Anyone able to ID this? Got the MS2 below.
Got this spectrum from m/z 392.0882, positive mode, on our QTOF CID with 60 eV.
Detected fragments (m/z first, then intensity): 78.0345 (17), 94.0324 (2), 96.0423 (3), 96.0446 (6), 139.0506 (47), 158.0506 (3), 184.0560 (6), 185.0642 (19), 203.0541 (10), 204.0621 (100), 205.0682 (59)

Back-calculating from [M+H]+, 392.0882 - 1.0073 yields a neutral mass of 391.0809 Da.
The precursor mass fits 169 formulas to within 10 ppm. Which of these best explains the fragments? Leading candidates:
C11H15F2N9OS2 0.0 ppm, 100%
C13H13N9O4S -0.5 ppm, 100%
C16H9F4N7O +1.2 ppm, 100%
C13H10F5N7O2 -1.8 ppm, 100%
C18H15F2N3O3S +1.8 ppm, 100%
Equally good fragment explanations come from C18H15F2N3O3S and C13H13N9O4S. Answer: C18H15F2N3O3S, with +1.8 ppm error and RDBE 12.
What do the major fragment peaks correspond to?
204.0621 C12H8F2N+, loss of C6H8N2O3S
184.0560 C12H7FN+, loss of C6H9FN2O3S
Note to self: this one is Cn1cc(S(=O)(=O)Nc2ccc(F)cc2-c2ccc(F)cc2)cc1C(N)=O, C18H15F2N3O3S.
